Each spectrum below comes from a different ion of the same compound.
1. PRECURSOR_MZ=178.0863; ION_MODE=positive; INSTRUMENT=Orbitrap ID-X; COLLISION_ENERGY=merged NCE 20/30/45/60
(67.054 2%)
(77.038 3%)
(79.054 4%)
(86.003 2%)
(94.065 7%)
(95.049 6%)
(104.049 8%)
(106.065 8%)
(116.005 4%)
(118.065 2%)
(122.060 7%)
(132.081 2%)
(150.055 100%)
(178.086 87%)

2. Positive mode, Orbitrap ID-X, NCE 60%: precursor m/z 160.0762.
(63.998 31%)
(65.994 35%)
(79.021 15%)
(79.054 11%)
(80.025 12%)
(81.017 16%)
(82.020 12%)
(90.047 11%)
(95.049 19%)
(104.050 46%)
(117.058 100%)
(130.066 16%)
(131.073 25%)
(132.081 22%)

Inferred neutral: 177.0790 from 178.0863 as [M+H]+; 177.0795 from 160.0762 as [M+H-H2O]+
- Which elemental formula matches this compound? C10H11NO2
- MS2 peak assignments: from the [M+H]+ precursor, 150.055 C8H8NO2+, 122.060 C7H8NO+, 106.065 C7H8N+, 104.049 C7H6N+, 94.065 C6H8N+
- What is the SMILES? O=C(O)c1ccc2c(c1)CCCN2
